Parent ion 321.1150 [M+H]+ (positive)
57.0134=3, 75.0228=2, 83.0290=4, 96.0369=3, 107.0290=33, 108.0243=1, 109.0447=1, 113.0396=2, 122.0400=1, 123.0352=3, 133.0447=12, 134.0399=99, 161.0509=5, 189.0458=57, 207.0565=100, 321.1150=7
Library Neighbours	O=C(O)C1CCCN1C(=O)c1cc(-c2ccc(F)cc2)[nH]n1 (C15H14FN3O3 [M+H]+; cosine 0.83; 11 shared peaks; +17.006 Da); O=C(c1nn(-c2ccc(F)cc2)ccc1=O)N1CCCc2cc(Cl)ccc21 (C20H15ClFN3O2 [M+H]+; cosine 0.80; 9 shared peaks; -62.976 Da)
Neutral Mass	320.1073
Candidate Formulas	C18H13FN4O (+1.2 ppm), C11H19F3O7 (-1.8 ppm), C7H16ClF3N8O (-3.3 ppm), C16H18FN2O2P (-4.0 ppm), C12H23F3O2S2 (-4.5 ppm); 30 CHNOPSFCl formulas within 5 ppm
Formula	C18H13FN4O
Fragments	161.0509 C9H6FN2+
Smiles	Cc1ccccc1-c1noc(-c2cc(-c3ccc(F)cc3)n[nH]2)n1
Instrument	Orbitrap ID-X, MSn scans merged into one pseudo-MS2
Collision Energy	stepped or merged NCE 15/20/40/60
